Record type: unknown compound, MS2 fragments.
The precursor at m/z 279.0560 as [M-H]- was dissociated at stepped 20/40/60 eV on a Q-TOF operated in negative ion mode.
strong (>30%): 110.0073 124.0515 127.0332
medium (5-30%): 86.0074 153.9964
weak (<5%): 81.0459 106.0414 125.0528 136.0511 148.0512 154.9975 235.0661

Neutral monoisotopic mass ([M-H]-): 279.0560 + 1.0073 = 280.0633 Da
Candidates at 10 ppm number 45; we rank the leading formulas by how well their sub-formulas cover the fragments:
C11H12N4O3S +0.9 ppm, 100%
C8H13FN4O4S -3.1 ppm, 100%
C8H10F2N4O5 +4.8 ppm, 100%
C9H17N2O4PS -5.0 ppm, 100%
C10H17ClN2O3S -5.6 ppm, 99%
C11H12N4O3S and C8H10F2N4O5 explain the fragments about equally well. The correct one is C11H12N4O3S (+0.9 ppm, RDBE 8).
Breaking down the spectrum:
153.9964 C6H4NO2S-, loss of C5H7N3O
127.0332 C5H7N2S-, loss of C6H4N2O3
124.0515 C5H6N3O-, loss of C6H5NO2S
110.0073 C5H4NS-, loss of C6H7N3O3
86.0074 C3H4NS-, loss of C8H7N3O3
Assigned: 2-{2-[(5-methyl-1H-pyrazol-3-yl)formamido]ethyl}-1,3-thiazole-4-carboxylic acid / C11H12N4O3S / Cc1cc(C(=O)NCCc2nc(C(=O)O)cs2)n[nH]1
